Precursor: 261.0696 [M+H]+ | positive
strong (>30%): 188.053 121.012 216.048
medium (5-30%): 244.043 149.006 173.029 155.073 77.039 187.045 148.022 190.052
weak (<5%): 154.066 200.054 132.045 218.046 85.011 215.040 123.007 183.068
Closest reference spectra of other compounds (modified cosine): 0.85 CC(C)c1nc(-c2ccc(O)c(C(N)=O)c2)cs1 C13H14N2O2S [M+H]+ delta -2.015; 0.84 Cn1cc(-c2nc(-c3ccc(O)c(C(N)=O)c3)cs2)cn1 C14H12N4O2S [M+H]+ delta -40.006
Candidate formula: C13H12N2O2S
What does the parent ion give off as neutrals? H3N (ammonia) to 244.043; CH3NO (formamide (or NH3 + CO)) to 216.048
Resolved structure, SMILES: NC(=O)c1cc(-c2csc(C3CC3)n2)ccc1O
Name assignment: 5-(2-cyclopropyl-1,3-thiazol-4-yl)-2-hydroxybenzamide
Which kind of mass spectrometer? Bruker timsTOF Pro 2
CE: 40 eV
CCS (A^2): 161.5
